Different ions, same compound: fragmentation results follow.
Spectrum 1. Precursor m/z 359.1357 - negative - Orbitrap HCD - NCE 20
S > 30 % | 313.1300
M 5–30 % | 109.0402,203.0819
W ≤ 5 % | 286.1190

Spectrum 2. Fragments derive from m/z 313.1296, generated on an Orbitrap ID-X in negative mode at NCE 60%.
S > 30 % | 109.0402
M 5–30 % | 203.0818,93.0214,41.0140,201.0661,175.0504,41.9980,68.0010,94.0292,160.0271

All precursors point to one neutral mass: 314.1375 from 359.1357 as [M+HCOO]-; 314.1369 from 313.1296 as [M-H]-.
Candidate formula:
C16H18N4O3
Which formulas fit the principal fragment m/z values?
from the [M-H]- precursor, 203.0818 C11H11N2O2-; 201.0661 C11H9N2O2-; 175.0504 C9H7N2O2-; 109.0402 C5H5N2O-; 41.0140 CHN2-
Structure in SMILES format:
C1CC1c1nc(C2CCCCN2C(=O)c2cncc(O)c2)no1
